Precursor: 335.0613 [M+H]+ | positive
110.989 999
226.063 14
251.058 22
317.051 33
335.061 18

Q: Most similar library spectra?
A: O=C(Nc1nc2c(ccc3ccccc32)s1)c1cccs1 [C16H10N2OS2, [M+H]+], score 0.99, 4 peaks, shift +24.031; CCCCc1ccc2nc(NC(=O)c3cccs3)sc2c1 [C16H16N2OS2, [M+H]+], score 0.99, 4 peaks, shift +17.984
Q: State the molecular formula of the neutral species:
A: C16H15ClN2O2S
Q: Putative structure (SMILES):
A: c1cc(Cl)ccc1N1CC(CNC(=O)c2cccs2)CC1=O
Q: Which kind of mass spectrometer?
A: Orbitrap ID-X
Q: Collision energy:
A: NCE 30
